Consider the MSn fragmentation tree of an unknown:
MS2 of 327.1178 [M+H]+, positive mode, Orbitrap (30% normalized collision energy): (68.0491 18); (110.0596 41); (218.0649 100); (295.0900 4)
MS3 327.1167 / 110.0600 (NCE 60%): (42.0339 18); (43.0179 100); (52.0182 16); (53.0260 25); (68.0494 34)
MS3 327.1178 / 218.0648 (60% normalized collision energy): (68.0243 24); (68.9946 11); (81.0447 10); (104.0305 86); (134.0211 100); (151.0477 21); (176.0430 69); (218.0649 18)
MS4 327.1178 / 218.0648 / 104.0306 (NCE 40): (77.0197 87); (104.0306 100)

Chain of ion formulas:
C13H14F3N6O+, minus C7H6F3N5 gives C6H8NO+
C13H14F3N6O+, minus C6H7NO gives C7H7F3N5+
- What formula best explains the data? C13H13F3N6O
- 2D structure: Cc1noc(C)c1CN(C)c1cc(C(F)(F)F)nc2ncnn12
